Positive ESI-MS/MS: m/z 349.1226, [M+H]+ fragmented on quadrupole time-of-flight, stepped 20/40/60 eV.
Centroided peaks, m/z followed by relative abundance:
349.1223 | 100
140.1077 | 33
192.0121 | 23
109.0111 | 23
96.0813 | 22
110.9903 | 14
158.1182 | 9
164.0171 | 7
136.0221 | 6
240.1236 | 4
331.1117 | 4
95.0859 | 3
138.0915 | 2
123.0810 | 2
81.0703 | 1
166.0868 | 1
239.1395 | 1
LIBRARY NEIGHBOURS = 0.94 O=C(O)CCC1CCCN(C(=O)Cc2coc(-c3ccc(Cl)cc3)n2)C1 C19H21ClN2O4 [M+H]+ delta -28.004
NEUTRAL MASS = 348.1144
FORMULA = C17H20N2O4S
FRAGMENTS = 192.0121 C9H6NO2S+; 140.1077 C8H14NO+; 96.0813 C6H10N+
NAME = 3-(1-{2-[2-(thiophen-2-yl)-1,3-oxazol-4-yl]acetyl}piperidin-3-yl)propanoic acid
SMILES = O=C(O)CCC1CCCN(C(=O)Cc2coc(-c3cccs3)n2)C1
